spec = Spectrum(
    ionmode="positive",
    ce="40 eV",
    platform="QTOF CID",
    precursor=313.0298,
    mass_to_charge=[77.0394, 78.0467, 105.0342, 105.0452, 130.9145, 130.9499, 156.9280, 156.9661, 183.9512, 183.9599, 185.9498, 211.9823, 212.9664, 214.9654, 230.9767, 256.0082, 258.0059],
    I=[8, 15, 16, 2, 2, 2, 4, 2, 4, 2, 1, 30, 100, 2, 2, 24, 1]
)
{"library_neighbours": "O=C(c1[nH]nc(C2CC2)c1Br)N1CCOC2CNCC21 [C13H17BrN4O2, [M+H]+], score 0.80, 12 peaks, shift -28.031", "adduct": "[M+H]+", "formula": "C11H13BrN4O2", "fragments": "256.0082 C9H11BrN3O+; 212.9664 C7H6BrN2O+; 211.9823 C7H7BrN3+; 183.9512 C5H3BrN3+", "smiles": "O=C1CN(C(=O)c2[nH]nc(C3CC3)c2Br)CCN1"}
